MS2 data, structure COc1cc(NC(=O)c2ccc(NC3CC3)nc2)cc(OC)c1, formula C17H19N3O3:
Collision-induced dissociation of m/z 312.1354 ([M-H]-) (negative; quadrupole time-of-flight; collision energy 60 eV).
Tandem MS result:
Strong [over 30%]: 149.0112; 149.0149 | Medium [5 to 30%]: 164.0342 [C8H6NO3-]; 121.0180; 254.0928 [C14H12N3O2-]; 107.0391 [C6H5NO-] | Weak [up to 5%]: 93.0451 [C5H5N2-]
Collision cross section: 186.0
